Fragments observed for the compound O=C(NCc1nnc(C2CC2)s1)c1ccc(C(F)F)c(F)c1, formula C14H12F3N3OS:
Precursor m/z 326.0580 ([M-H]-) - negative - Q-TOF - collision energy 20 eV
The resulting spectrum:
|mz|Int.|Annotation|
|:---|:---|:---|
|188.032|25|C8H5F3NO-|
|200.033|5|C9H5F3NO-|
|226.036|7||
|232.005|10||
|259.016|80||
|326.058|100|C14H11F3N3OS-|
CCS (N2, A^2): 186.8
